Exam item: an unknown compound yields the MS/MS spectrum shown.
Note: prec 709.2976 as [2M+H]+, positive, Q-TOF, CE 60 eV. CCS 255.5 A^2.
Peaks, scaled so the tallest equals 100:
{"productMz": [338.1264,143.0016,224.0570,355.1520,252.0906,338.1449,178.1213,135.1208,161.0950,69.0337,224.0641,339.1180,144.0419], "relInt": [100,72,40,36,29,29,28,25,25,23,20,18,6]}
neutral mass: 354.1459
precursor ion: C32H47Cl2N8O6+
fragments: 338.1264 C16H21ClN3O3+; 252.0906 C12H15ClN3O+; 178.1213 C11H16NO+; 161.0950 C11H13O+; 69.0337 C4H5O+
formula: C16H23ClN4O3
rdbe: 7
groups: amide; piperidine; pyrazole; aryl chloride
smiles: Cn1ncc(Cl)c1C(=O)N1CCC(CC2OCCC2C(N)=O)CC1
